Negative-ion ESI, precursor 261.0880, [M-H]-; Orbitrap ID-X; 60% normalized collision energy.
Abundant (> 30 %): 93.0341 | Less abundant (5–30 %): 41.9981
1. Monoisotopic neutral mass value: 262.0954
2. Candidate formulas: C13H14N2O4 (-0.3 ppm), C13H20ClFS (-2.1 ppm), C8H17F3N2O2S (-3.8 ppm), C10H15FN2O5 (-4.7 ppm), C14H15FN2S (+4.9 ppm); 11 CHNOPSFCl formulas within 5 ppm
3. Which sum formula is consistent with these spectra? C13H14N2O4
4. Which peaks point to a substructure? 41.9981 = cyanate
5. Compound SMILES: O=C1CCC(NC(=O)COc2ccccc2)C(=O)N1
